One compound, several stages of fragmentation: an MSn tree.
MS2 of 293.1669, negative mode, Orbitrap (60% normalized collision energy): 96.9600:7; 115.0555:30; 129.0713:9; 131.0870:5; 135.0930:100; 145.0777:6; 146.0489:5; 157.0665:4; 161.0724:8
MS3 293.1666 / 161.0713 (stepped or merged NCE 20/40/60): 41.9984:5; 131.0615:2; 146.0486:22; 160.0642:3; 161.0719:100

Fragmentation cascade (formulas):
C19H21N2O-, minus C10H12 gives C9H9N2O-
Precursor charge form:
[M-H]-
Elemental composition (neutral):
C19H22N2O
Inferred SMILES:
Cc1cc(C)c(NC(=O)C2CC2c2ccccc2C)c(C)n1
